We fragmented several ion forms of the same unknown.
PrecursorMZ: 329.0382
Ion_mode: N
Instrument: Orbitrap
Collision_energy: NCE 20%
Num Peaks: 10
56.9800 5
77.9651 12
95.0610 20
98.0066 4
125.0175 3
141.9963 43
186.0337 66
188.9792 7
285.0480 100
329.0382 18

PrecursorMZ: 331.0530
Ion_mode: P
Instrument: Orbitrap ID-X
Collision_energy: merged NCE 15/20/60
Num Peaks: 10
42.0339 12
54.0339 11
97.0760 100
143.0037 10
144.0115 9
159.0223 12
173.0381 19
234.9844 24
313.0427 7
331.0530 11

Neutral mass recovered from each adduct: 330.0455 from 329.0382 as [M-H]-; 330.0457 from 331.0530 as [M+H]+.
{"formula": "C11H14N4O4S2", "fragments": "from the [M-H]- precursor, 285.0480 C10H13N4O2S2-, 186.0337 C6H8N3O2S-, 141.9963 C5H4NO2S-, 95.0610 C5H7N2-, 77.9651 NO2S-", "smiles": "Cc1n[nH]c(C)c1S(=O)(=O)NCCc1nc(C(=O)O)cs1"}
